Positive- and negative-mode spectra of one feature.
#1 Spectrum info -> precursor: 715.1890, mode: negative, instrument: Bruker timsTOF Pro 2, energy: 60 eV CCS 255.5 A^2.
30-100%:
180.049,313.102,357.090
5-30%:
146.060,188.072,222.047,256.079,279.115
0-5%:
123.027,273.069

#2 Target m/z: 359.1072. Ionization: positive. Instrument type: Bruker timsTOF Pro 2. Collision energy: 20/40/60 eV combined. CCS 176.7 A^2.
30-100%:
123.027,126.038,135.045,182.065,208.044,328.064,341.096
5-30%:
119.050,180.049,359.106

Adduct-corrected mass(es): 358.0981 from 715.1890 as [2M-H]-; 358.0999 from 359.1072 as [M+H]+.
What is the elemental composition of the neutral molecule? C18H18N2O4S
Which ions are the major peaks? from the [M+H]+ precursor, 341.096 C18H17N2O3S+, 328.064 C17H14NO4S+, 208.044 C10H10NO2S+, 182.065 C9H12NOS+, 123.027 C7H7S+
Identify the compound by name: 3-({[1-methyl-5-oxo-2-(thiophen-2-yl)pyrrolidin-3-yl]formamido}methyl)benzoic acid
Assigned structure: CN1C(=O)CC(C(=O)NCc2cccc(C(=O)O)c2)C1c1cccs1
